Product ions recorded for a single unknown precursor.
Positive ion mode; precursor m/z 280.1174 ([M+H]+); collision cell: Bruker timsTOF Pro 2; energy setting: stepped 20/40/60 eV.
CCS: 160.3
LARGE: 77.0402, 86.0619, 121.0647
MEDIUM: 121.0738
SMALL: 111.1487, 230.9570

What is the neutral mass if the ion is [M+H]+? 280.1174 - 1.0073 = 279.1101 Da.
Of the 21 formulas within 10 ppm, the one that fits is C14H17NO5 (-2.0 ppm, RDBE 7).
Peak-by-peak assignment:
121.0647 C8H9O+, loss of C6H9NO4
86.0619 C4H8NO+, loss of C10H10O4
77.0402 C6H5+, loss of C8H13NO5; phenyl
Rough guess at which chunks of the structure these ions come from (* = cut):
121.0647 *C(C)Oc1ccccc1
86.0619 *C1COCCN1*
77.0402 *c1ccccc1
It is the C14H17NO5 compound drawn as c1ccc(OC(C)C(=O)N2CCOCC2C(=O)O)cc1.
